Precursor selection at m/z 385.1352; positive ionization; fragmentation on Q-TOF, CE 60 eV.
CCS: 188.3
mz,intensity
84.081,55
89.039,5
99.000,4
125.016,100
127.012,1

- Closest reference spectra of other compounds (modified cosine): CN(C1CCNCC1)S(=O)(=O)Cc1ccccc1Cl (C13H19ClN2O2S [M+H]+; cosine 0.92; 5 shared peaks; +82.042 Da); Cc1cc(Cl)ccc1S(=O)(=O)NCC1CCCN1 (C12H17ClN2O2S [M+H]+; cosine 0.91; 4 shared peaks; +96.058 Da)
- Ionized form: [M+H]+
- Which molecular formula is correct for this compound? C18H25ClN2O3S
- Assigned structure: O=C(Cc1ccccc1Cl)N1CCCC(S(=O)(=O)NC2CCCC2)C1
